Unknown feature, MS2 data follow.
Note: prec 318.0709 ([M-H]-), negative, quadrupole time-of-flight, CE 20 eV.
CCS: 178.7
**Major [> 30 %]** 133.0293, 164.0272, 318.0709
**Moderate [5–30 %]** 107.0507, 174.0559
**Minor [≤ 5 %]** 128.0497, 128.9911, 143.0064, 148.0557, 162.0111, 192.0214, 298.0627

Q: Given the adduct [M-H]-, what is the neutral mass? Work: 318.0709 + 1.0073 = 319.0782 Da.
66 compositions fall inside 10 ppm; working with C17H15ClFNO2 (+2.0 ppm; RDBE 10).
Major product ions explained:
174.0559 C10H8NO2-, loss of C7H6ClF
164.0272 C9H7ClN-, loss of C8H7FO2
133.0293 C8H5O2-, loss of C9H9ClFN
128.9911 C6H3ClF-, loss of C11H11NO2
107.0507 C7H7O-, loss of C10H7ClFNO
Structural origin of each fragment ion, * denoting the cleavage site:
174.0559 *CC(*)NC(=O)Cc1ccccc1O
164.0272 *NC1CC1c1c(*)cccc1Cl
133.0293 *C(=O)Cc1ccccc1O
128.9911 *c1c(F)cccc1Cl
With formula C17H15ClFNO2, the structure that explains the spectrum is O=C(Cc1ccccc1O)NC1CC1c1c(F)cccc1Cl.
